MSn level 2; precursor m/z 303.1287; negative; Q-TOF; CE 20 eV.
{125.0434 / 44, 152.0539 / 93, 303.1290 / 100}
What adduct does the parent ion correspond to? [M-H]-. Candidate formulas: C16H26Cl2O (-0.3 ppm), C15H20N4OS (+0.6 ppm), C12H21FN4O2S (-3.1 ppm), C14H24O5S (+5.0 ppm), C15H25FOS2 (+9.5 ppm); 32 CHNOPSFCl formulas within 10 ppm. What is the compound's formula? C15H20N4OS. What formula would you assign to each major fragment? 152.0539 C8H10NS-. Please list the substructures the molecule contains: amide; pyrazole; thiazole. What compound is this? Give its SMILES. Cc1nn(C)c(NC(=O)c2scnc2C2CCCC2)c1C.
